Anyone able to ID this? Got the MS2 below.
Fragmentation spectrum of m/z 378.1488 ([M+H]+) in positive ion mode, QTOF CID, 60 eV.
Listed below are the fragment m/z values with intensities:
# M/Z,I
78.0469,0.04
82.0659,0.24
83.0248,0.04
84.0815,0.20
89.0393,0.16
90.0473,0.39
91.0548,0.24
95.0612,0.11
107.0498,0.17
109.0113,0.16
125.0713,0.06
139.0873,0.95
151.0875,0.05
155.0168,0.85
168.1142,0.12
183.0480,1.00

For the [M+H]+ case the neutral comes to 378.1488 - 1.0073 = 377.1415 Da.
99 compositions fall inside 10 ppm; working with C18H23N3O4S (+1.6 ppm; RDBE 9).
Fragment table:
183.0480 C9H11O2S+, loss of C9H13N3O2
155.0168 C7H7O2S+, loss of C11H17N3O2
139.0873 C7H11N2O+, loss of C11H13NO3S
91.0548 C7H7+, loss of C11H17N3O4S; benzyl/tropylium
90.0473 C7H6+, loss of C11H18N3O4S
Identified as 2-[3-(ethanesulfonyl)phenyl]-1-[3-(3-methyl-1,2,4-oxadiazol-5-yl)piperidin-1-yl]ethan-1-one (C18H23N3O4S); SMILES: CCS(=O)(=O)c1cccc(CC(=O)N2CCCC(c3nc(C)no3)C2)c1
